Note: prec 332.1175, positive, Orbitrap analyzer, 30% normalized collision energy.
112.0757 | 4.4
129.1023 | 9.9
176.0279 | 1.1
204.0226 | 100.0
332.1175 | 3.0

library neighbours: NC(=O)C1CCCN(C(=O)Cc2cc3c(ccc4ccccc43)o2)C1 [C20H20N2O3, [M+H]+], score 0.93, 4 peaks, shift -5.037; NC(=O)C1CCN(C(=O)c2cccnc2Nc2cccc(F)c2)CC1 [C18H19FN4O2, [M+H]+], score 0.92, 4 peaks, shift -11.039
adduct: [M+H]+
neutral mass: 331.1103
formula: C15H17N5O2S
fragments: 204.0226 C9H6N3OS+; 129.1023 C6H13N2O+; 112.0757 C6H10NO+
rdbe: 10
smiles: s1nc(-c2ccccn2)c(N)c1C(=O)N1CCC(C(N)=O)CC1
name: 1-[4-AMINO-3-(PYRIDIN-2-YL)-1,2-THIAZOLE-5-CARBONYL]PIPERIDINE-4-CARBOXAMIDE
